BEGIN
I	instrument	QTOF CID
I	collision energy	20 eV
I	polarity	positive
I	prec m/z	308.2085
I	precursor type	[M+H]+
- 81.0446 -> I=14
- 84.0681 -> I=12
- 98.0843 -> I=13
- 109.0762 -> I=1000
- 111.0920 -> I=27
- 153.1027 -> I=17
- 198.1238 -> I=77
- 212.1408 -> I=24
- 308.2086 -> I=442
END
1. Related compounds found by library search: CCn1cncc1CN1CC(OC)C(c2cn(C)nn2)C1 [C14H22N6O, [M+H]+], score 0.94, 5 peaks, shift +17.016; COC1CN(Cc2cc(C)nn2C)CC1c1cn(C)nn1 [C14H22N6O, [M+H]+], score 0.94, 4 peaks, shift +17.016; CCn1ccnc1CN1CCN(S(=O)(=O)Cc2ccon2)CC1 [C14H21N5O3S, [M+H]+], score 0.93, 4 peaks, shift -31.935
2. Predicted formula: C15H25N5O2
3. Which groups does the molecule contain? amide; tertiary amine; piperazine; imidazole
4. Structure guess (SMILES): CCn1cncc1CN1CCN(C2(C(N)=O)CCOC2)CC1
